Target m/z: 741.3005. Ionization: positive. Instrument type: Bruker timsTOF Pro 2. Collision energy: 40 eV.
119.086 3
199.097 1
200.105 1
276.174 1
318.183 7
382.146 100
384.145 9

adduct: [2M+Na]+
formula: C20H25NO3S
precursor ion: C40H50N2NaO6S2+
fragments: 119.086 C9H11+
rdbe: 9
smiles: Cc1ccc(C)c(CS(=O)(=O)CC(=O)Nc2cccc(C(C)C)c2)c1
